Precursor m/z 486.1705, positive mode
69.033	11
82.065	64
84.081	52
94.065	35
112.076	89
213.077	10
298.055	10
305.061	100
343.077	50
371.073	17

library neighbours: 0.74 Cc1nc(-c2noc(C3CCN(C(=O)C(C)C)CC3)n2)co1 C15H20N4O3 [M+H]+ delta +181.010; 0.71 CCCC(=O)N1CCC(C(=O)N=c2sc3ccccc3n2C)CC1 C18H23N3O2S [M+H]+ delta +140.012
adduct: [M+H]+
formula: C24H25ClFN5O3
fragments: 298.055 C16H10ClFN3+, 213.077 C11H9N4O+, 112.076 C6H10NO+, 94.065 C6H8N+, 84.081 C5H10N+, 82.065 C5H8N+, 69.033 C4H5O+
smiles: CN(C)CC=CC(=O)Nc1cc2c(Nc3ccc(F)c(Cl)c3)ncnc2cc1OC1CCOC1
name: Afatinib
instrument: Orbitrap ID-X
collision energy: 60% (normalized)
